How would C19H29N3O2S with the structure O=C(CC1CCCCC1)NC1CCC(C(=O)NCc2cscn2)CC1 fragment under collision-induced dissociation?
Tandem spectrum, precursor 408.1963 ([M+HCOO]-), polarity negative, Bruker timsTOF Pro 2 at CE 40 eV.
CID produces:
265.1918:100[C15H25N2O2-] 362.1900:54[C19H28N3O2S-] 247.1817:49[C15H23N2O-] 113.0165:9[C4H5N2S-]
